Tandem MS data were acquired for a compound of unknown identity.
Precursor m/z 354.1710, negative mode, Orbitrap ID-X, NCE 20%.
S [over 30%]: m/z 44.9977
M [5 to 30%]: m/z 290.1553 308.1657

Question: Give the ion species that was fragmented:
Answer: [M+HCOO]-
Question: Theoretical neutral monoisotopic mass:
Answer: 309.1729
Question: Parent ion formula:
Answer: C21H24NO4-
Question: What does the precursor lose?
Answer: CH2O2 (formic acid from the adduct) to 308.1657
Question: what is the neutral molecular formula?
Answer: C20H23NO2
Question: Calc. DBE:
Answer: 10
Question: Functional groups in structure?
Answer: amide; alcohol; benzene ring
Question: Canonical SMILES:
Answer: Cc1cccc(CC(=O)NCC2(O)CCc3ccccc3C2)c1
